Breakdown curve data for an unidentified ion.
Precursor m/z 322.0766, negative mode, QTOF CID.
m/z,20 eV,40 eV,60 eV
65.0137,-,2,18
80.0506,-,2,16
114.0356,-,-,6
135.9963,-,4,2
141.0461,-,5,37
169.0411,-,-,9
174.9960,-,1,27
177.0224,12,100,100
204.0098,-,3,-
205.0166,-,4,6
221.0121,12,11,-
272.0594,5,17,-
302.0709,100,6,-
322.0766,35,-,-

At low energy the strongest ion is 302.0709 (C15H13ClN3O2-), but at high energy 177.0224 (C9H6ClN2-) outgrows it.
Question: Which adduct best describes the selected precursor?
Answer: [M-H]-
Question: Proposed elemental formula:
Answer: C15H15ClFN3O2
Question: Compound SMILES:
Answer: O=C(c1cc(-c2ccccc2Cl)[nH]n1)N1CC(F)CC1CO
Question: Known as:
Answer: [(2S,4S)-1-[5-(2-chlorophenyl)-1H-pyrazole-3-carbonyl]-4-fluoropyrrolidin-2-yl]methanol
